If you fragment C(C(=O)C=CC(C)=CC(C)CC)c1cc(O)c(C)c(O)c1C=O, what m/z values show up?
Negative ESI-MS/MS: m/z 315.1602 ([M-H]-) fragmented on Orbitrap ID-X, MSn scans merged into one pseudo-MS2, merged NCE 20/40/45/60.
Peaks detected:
MAJOR (> 30 %): 81.034 137.061 165.056 315.158
MODERATE (5–30 %): 41.003 55.019 77.040 119.050 163.040 243.174 287.164 297.148
MINOR (≤ 5 %): 79.019 106.042 121.066 136.053 176.048 188.048 191.035 253.086
